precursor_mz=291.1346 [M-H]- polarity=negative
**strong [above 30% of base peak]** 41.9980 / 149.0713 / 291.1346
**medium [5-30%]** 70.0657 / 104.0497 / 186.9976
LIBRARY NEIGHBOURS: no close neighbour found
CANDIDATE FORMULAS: C13H22F2N2OS (-0.7 ppm), C15H20N2O4 (-1.5 ppm), C9H21N6O3P (+2.1 ppm), C10H20F4N2O3 (+3.0 ppm), C8H17FN8O3 (+3.8 ppm); 11 CHNOPSFCl formulas within 5 ppm
FORMULA: C15H20N2O4
SMILES: CC1CC(NC(=O)NCc2cccc(C(=O)O)c2)C(C)O1
NAME: 3-({[(2,5-dimethyloxolan-3-yl)carbamoyl]amino}methyl)benzoic acid
INSTRUMENT: Orbitrap ID-X
COLLISION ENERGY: 30% (normalized)
